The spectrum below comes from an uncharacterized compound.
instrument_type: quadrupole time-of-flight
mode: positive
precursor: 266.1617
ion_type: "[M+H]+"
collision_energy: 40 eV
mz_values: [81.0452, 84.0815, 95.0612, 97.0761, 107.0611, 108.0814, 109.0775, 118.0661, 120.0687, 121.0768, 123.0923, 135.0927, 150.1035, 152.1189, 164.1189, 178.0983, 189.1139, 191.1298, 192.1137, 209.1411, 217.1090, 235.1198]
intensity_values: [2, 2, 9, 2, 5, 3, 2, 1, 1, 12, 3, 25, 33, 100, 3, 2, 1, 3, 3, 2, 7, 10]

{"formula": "C12H19N5O2", "smiles": "CNC(=O)NCC(=O)N1CCC(c2cnc[nH]2)CC1"}
